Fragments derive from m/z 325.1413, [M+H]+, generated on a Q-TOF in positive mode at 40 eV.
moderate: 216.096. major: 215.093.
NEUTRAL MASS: 324.1335
CANDIDATE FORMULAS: C16H16N6O2 (+1.7 ppm), C21H21FS (-2.4 ppm), C15H20F4O3 (-2.6 ppm), C14H21N4O3P (-3.4 ppm), C12H24N2O6S (-4.6 ppm); 52 CHNOPSFCl formulas within 10 ppm
FORMULA: C16H16N6O2
SMILES: COc1ccc(C(=O)Nc2cccc(-c3nnc(C)n3C)c2)nn1
